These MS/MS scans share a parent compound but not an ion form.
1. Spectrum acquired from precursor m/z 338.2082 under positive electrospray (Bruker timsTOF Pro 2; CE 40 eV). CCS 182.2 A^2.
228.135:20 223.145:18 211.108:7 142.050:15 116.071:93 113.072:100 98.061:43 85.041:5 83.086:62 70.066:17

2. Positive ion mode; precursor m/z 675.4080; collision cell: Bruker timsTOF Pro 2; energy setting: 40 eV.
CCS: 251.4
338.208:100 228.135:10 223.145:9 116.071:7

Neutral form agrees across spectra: 337.2009 from 338.2082 as [M+H]+; 337.2004 from 675.4080 as [2M+H]+.
formula	C17H27N3O4
fragments	from the [2M+H]+ precursor, 338.208 C17H28N3O4+, 228.135 C10H18N3O3+, 223.145 C12H19N2O2+, 116.071 C5H10NO2+
smiles	C1CCCCC1C(=O)N1CCC(NC(=O)N2CCC(C(=O)O)C2)C1
